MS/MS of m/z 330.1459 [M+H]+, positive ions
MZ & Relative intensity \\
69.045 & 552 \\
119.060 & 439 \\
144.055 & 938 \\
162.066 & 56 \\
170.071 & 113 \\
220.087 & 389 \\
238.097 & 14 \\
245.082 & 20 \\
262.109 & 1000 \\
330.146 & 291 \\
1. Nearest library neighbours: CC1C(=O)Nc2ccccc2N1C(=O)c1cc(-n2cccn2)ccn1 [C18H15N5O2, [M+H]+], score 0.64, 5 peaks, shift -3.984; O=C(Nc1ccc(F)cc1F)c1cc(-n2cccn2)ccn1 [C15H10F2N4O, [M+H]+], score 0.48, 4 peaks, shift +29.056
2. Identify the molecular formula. C18H15N7
3. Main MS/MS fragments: 262.109 C15H12N5+, 69.045 C3H5N2+
4. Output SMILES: c1ccc(Nc2nc(Nc3ccccc3)nc(-n3cccn3)n2)cc1
5. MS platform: Orbitrap ID-X
6. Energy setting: 45% (normalized)
